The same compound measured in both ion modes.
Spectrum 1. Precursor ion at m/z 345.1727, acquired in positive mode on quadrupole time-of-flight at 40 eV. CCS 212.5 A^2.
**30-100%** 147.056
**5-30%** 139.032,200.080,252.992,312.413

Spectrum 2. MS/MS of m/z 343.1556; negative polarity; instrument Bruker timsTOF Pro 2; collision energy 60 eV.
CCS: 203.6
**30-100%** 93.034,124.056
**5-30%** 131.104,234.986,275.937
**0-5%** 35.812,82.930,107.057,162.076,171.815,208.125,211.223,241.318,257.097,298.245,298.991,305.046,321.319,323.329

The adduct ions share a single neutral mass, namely 344.1654 from 345.1727 as [M+H]+; 344.1629 from 343.1556 as [M-H]-.
formula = C18H21FN4O2
fragments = from the [M-H]- precursor, 124.056 C7H7FN-, 93.034 C6H5O-
smiles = N1(C)C(=O)CCC(C(=O)Nc2cc(C)cc(F)c2)C1c1cnn(C)c1
name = N-(3-fluoro-5-methylphenyl)-1-methyl-2-(1-methyl-1H-pyrazol-4-yl)-6-oxopiperidine-3-carboxamide
